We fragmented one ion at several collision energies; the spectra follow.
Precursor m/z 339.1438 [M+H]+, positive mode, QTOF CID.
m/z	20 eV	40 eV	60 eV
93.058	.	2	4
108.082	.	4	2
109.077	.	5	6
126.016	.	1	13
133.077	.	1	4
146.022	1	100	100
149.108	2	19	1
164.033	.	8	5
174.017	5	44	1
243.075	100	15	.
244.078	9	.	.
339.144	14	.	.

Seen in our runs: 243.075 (C11H10F3N2O+) tops the low-energy scan, 146.022 (C6H3F3N+) tops the high-energy scan.
FRAGMENTS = 243.075 C11H10F3N2O+; 174.017 C7H3F3NO+; 146.022 C6H3F3N+
FORMULA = C16H17F3N4O
SMILES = Cc1n[nH]c(C)c1C1CCCN1C(=O)c1ccc(C(F)(F)F)cn1
